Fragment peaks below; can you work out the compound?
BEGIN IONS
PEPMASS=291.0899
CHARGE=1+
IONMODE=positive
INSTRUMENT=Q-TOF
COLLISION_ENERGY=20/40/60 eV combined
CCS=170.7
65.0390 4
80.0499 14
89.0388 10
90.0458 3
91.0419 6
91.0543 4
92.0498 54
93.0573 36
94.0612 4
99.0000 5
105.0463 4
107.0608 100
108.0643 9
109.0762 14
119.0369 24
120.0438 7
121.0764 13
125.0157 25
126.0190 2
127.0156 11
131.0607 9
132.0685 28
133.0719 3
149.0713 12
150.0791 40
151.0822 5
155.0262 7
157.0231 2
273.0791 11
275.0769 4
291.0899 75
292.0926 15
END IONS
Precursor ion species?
[M+H]+
What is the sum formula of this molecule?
C15H15ClN2O2
Give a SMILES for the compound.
Cc1cc(Cl)ccc1OCC(=O)NCc1ccccn1
